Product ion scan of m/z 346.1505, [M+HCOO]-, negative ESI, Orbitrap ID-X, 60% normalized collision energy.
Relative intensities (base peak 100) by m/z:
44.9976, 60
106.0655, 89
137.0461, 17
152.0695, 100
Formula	C15H19N5O2
Groups	methoxy, urea, benzene ring, pyrimidine
Smiles	COc1ncc(NC(=O)Nc2cccc(C)c2)c(N(C)C)n1
